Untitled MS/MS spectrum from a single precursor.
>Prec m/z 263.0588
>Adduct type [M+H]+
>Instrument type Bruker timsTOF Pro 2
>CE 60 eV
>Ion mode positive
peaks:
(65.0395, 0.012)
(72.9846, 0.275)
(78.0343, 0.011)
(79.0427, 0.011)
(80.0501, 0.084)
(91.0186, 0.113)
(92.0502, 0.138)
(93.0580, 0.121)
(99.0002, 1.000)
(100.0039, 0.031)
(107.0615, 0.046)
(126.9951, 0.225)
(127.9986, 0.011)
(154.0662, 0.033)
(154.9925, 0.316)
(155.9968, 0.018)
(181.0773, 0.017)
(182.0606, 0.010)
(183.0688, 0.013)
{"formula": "C13H11ClN2O2", "smiles": "O=C(NCc1cccnc1)c1ccc(O)c(Cl)c1"}
